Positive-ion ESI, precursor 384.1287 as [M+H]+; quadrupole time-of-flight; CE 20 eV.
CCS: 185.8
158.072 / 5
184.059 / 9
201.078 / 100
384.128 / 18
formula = C16H16F3N5O3
fragments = 184.059 C6H9F3NO2+; 158.072 C9H8N3+
smiles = O=C(O)C1CN(C(=O)NCc2ncnn2-c2ccccc2)CC1C(F)(F)F
